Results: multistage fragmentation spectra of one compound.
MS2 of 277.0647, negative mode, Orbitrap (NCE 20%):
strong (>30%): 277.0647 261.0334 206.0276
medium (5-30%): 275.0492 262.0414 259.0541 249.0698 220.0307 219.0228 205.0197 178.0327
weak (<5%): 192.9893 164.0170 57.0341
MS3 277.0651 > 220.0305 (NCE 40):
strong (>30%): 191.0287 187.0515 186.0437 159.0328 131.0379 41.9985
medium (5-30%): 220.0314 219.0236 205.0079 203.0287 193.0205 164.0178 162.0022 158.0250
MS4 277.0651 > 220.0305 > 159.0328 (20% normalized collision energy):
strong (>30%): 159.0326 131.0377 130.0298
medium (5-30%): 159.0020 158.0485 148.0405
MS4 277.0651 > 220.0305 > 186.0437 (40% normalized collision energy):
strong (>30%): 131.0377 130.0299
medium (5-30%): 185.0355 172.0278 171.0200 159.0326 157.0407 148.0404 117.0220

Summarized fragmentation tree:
C13H13N2O3S- -(C3H5O)-> C10H8N2O2S- -(CH3NS)-> C9H5NO2-
C13H13N2O3S- -(C3H5O)-> C10H8N2O2S- -(H2S)-> C10H6N2O2-
Question: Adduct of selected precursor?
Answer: [M-H]-
Question: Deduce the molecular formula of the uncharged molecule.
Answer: C13H14N2O3S
Question: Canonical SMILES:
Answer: N1C(=O)CSc2ccc(C(=O)N3CC(C)(O)C3)cc21
